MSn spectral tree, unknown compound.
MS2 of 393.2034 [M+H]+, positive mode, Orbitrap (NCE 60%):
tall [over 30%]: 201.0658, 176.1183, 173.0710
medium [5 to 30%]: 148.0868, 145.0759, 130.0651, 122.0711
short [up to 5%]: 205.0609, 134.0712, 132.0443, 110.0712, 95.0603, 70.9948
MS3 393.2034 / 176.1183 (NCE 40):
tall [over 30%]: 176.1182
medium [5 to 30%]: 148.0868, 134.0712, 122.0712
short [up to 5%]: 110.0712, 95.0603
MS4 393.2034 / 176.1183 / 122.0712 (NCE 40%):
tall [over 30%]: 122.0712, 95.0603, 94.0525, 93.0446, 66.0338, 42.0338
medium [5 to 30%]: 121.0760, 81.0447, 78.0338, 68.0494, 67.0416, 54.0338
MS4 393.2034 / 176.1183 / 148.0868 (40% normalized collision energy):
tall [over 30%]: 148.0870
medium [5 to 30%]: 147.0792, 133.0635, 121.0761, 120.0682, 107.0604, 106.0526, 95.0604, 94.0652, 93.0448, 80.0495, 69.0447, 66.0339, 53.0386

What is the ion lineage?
C21H25N6O2+, minus C11H11N3O2 gives C10H14N3+, minus C4H6 gives C6H8N3+
C21H25N6O2+, minus C11H11N3O2 gives C10H14N3+, minus C2H4 gives C8H10N3+
{"formula": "C21H24N6O2", "smiles": "Cc1ccc(N2CCCC(NC(=O)c3ccc(-n4c(C)c[nH]c4=O)cc3)C2)nn1"}
